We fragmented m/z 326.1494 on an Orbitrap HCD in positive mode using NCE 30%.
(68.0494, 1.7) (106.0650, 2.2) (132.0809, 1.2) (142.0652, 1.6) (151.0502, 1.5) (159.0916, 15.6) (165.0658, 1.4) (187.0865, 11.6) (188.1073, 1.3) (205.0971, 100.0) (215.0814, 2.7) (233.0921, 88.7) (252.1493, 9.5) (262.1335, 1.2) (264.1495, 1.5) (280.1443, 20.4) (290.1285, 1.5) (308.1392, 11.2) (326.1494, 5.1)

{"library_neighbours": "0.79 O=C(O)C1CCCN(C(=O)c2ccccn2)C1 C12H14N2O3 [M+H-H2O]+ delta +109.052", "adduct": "[M+H]+", "formula": "C18H19N3O3", "fragments": "280.1443 C17H18N3O+, 233.0921 C12H13N2O3+, 205.0971 C11H13N2O2+", "neutral_losses": "CH2O2 (formic acid (or H2O + CO)) to 280.1443", "rdbe": "11", "smiles": "O=C(O)c1cccc(N2CCCC(C(=O)Nc3ccccc3)C2)n1"}
